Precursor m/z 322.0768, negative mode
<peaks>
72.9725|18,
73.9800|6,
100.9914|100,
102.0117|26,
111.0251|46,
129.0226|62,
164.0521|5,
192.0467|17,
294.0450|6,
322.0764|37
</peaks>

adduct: [M-H]-
neutral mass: 323.0837
formula: C15H15ClFN3O2
smiles: CCn1ncc(Cl)c1C(=O)NC1CCOc2ccc(F)cc21
name: 4-chloro-1-ethyl-N-(6-fluoro-3,4-dihydro-2H-1-benzopyran-4-yl)-1H-pyrazole-5-carboxamide
instrument: Bruker timsTOF Pro 2
collision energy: 20/40/60 eV combined
ccs: 170.2
